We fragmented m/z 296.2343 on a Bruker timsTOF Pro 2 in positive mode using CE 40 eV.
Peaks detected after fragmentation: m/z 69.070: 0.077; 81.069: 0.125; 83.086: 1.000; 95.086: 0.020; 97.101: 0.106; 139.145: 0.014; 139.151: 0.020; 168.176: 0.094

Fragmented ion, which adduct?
[M+H]+
Chemical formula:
C16H29N3O2
2D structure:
C1(C(C)(C)C)CCCCC1NCc1nc(C(C)OC)no1
